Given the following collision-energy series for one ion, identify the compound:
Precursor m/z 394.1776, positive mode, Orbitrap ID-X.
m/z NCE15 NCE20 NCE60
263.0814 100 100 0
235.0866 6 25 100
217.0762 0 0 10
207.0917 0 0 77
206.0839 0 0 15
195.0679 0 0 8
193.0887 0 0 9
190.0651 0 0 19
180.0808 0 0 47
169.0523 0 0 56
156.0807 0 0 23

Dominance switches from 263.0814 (C16H11N2O2+) to 235.0866 (C15H11N2O+) across the collision energy range.
State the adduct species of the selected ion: [M+H]+
What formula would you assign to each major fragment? 263.0814 C16H11N2O2+; 235.0866 C15H11N2O+; 207.0917 C14H11N2+; 206.0839 C14H10N2+
What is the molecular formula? C22H23N3O4
Q: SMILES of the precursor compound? CC(C)CC(NC(=O)Cn1nc(-c2cccc3ccccc23)ccc1=O)C(=O)O
